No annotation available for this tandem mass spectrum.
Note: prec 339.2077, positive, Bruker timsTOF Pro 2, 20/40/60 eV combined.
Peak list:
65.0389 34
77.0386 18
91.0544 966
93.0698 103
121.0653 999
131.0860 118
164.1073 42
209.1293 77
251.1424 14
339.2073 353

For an [M+H]+ ion, the uncharged species has mass 339.2077 - 1.0073 = 338.2004 Da.
29 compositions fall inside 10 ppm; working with C21H26N2O2 (+2.9 ppm; RDBE 10).
So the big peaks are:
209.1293 C11H17N2O2+, loss of C10H10
164.1073 C10H14NO+, loss of C11H13NO
131.0860 C10H11+, loss of C11H16N2O2
121.0653 C8H9O+, loss of C13H18N2O
93.0698 C7H9+, loss of C14H18N2O2
91.0544 C7H7+, loss of C14H20N2O2; benzyl/tropylium
65.0389 C5H5+, loss of C16H22N2O2
Everything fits COc1ccccc1CN(C)CC(=O)NC1CCCc2ccccc21, a C21H26N2O2 molecule.
